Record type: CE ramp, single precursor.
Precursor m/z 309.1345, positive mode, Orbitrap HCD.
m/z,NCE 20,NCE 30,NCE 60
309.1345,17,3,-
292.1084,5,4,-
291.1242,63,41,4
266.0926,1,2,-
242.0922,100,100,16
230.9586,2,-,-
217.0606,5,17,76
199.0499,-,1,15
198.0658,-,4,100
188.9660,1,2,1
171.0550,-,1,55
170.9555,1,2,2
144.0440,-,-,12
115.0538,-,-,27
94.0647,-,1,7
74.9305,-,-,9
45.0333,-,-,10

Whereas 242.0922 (C13H12N3O2+) is the most intense fragment under gentle conditions, 198.0658 (C11H8N3O+) prevails under harsh ones.
Q: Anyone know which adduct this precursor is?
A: [M+H]+
Q: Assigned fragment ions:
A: 291.1242 C17H15N4O+, 242.0922 C13H12N3O2+, 199.0499 C11H7N2O2+, 198.0658 C11H8N3O+, 171.0550 C10H7N2O+
Q: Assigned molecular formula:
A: C17H16N4O2
Q: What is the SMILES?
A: O=C(NCCn1cccc1)c1[nH]nc2c1COc1ccccc1-2
